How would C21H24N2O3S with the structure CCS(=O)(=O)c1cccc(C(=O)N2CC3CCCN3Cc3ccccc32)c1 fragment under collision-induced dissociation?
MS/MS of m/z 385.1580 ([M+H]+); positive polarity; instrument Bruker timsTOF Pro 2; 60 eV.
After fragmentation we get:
INTENSE (> 30 %) at m/z 104.0258, 122.9904, 141.0009, 168.9960, 197.0280.
MODERATE (5–30 %) at m/z 84.0806, 113.0060, 169.0321.
CCS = 190.7
